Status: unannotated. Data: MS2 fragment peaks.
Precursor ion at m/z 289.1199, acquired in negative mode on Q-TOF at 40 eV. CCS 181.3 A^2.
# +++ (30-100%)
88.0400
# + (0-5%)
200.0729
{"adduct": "[M-H]-", "formula": "C15H18N2O4", "smiles": "CC(NC(=O)Cc1ccc(N2CCCC2=O)cc1)C(=O)O", "name": "(2R)-2-{2-[4-(2-oxopyrrolidin-1-yl)phenyl]acetamido}propanoic acid"}
